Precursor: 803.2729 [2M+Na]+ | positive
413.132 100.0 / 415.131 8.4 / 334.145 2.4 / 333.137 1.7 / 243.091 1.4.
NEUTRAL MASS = 390.1413
FORMULA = C20H23FN2O3S
INSTRUMENT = Bruker timsTOF Pro 2
COLLISION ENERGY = 20/40/60 eV combined
CCS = 283.6
